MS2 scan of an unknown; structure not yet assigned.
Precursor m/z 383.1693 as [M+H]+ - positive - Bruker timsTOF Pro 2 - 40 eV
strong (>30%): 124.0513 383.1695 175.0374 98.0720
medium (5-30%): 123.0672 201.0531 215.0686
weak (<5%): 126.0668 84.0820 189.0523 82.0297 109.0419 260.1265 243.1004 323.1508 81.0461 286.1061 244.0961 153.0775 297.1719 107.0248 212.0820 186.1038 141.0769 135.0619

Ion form [M+H]+; neutral M computed as 383.1693 - 1.0073 = 382.1620.
Mass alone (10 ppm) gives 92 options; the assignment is C18H21F3N4O2, error +0.9 ppm, RDBE 9.
Here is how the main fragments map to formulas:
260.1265 C13H17F3NO+, loss of C5H5N3O
215.0686 C11H10F3O+, loss of C7H12N4O
201.0531 C10H8F3O+, loss of C8H14N4O
189.0523 C9H8F3O+, loss of C9H14N4O
175.0374 C8H6F3O+, loss of C10H16N4O
98.0720 C4H8N3+, loss of C14H14F3NO2
84.0820 C5H10N+, loss of C13H12F3N3O2
The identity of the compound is n1(C)ncc(C(=O)N2CCCC2(C)Cc2ccc(OC(F)(F)F)cc2)c1N, formula C18H21F3N4O2.
